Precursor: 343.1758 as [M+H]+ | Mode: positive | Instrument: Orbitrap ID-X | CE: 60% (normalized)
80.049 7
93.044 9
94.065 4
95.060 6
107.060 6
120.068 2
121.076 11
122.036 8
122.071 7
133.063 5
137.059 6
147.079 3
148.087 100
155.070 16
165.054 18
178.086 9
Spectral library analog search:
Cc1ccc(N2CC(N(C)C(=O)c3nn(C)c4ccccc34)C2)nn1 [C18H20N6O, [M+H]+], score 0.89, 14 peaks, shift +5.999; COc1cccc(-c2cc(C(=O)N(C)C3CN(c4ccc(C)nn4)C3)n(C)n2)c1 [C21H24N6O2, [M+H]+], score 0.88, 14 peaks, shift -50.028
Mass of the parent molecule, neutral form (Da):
342.1692
Formula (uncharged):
C18H22N4O3
Annotate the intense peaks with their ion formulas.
178.086 C10H12NO2+, 165.054 C9H9O3+, 148.087 C8H10N3+, 137.059 C8H9O2+, 122.071 C6H8N3+, 121.076 C7H9N2+, 93.044 C5H5N2+, 80.049 C5H6N+
Substructures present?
amide; methoxy; benzene ring
Structure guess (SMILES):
COc1cc(OC)cc(C(=O)N(C)C2CN(c3ccc(C)nn3)C2)c1
